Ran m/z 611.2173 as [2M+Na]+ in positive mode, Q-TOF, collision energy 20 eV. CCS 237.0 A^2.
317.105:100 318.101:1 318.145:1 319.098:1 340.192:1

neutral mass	294.1150
formula	C13H18N4O2S
fragments	317.105 C13H18N4NaO2S+
